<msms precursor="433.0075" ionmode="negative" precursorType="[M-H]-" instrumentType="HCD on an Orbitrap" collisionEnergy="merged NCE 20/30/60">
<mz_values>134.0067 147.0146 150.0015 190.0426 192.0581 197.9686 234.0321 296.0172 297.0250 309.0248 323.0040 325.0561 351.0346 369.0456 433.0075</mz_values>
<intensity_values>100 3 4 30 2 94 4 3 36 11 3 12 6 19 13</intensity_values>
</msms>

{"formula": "C19H15ClN2O4S2", "class": "Benzothiazoles", "smiles": "O=C(O)CCCc1cc2cc(Cl)ccc2n1S(=O)(=O)c1ccc2ncsc2c1", "name": "Lanifibranor"}
